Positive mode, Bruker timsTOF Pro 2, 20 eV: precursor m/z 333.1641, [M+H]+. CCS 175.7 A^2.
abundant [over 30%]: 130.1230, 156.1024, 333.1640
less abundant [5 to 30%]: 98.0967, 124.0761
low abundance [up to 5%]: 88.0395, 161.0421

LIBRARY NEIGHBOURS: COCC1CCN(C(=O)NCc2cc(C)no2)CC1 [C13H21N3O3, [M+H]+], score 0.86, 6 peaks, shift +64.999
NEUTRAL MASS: 332.1558
CANDIDATE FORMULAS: C18H21F5 (+1.5 ppm), C18H24N2O2S (+2.9 ppm), C11H27ClFN4O2P (+7.2 ppm), C19H25O3P (+8.1 ppm), C9H23F2N6O3P (+9.3 ppm); 51 CHNOPSFCl formulas within 10 ppm
FORMULA: C18H24N2O2S
GROUPS: methoxy; urea; benzene ring; piperidine; thiophene
SMILES: COCC1CCN(C(=O)NCCc2csc3ccccc23)CC1
